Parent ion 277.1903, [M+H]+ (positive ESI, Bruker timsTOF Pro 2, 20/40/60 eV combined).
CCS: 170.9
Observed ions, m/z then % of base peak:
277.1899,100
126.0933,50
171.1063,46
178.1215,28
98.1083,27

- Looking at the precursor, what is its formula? C16H25N2O2+
- Give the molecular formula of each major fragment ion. 171.1063 C12H13N+; 126.0933 C7H12NO+
- Top-ranked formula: C16H24N2O2
- Total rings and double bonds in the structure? 6
- Identify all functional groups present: amide, secondary amine, benzene ring, piperidine
- Give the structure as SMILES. Cc1cccc(OCCNC(=O)C2CCCNC2C)c1
